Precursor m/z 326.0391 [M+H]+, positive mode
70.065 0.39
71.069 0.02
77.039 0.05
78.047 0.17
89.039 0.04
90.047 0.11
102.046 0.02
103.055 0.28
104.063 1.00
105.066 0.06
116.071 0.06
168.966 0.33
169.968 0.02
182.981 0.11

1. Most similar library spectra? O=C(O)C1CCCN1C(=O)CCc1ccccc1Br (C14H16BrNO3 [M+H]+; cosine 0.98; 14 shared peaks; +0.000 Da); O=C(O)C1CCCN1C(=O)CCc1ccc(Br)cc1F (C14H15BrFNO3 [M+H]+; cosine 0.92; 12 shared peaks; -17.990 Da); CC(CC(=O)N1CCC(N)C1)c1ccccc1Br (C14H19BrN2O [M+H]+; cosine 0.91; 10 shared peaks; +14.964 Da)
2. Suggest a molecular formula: C14H16BrNO3
3. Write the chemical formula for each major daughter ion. 168.966 C7H6Br+; 104.063 C8H8+; 103.055 C8H7+; 78.047 C6H6+; 70.065 C4H8N+
4. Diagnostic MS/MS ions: 77.039 = phenyl, 70.065 = pyrrolinium (proline/pyrrolidine immonium)
5. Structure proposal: c1ccc(Br)cc1CCC(=O)N1CCCC1C(=O)O
6. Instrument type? Bruker timsTOF Pro 2
7. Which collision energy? 60 eV
8. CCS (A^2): 160.1
